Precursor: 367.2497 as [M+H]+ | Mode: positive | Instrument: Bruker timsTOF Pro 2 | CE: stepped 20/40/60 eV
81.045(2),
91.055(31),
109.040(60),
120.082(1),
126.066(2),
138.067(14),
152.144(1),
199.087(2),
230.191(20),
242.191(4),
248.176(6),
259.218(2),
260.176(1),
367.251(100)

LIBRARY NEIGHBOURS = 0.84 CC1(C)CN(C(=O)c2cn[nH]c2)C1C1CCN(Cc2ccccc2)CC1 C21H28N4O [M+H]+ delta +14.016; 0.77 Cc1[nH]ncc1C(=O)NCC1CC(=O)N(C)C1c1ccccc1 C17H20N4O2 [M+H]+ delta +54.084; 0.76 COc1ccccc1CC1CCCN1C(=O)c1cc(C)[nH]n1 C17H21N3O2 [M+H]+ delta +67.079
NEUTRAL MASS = 366.2420
FORMULA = C22H30N4O
PRECURSOR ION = C22H31N4O+
FRAGMENTS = 248.176 C14H22N3O+, 230.191 C16H24N+, 138.067 C6H8N3O+, 109.040 C5H5N2O+, 91.055 C7H7+
DIAGNOSTIC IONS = 91.055 = benzyl/tropylium
SMILES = Cc1nc(C(=O)N2CC(C)(C)C2C2CCN(Cc3ccccc3)CC2)c[nH]1
NAME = 1-benzyl-4-[3,3-dimethyl-1-(2-methyl-1H-imidazole-4-carbonyl)azetidin-2-yl]piperidine
